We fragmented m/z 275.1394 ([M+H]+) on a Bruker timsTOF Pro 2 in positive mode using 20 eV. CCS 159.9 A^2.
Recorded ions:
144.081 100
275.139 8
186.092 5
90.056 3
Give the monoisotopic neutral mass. 274.1317
Formula, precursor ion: C15H19N2O3+
Which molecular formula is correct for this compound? C15H18N2O3
Functional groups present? carboxylic acid, amide, benzene ring, indole
Give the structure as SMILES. C(CC(=O)O)NC(=O)CCc1cn(C)c2ccccc12
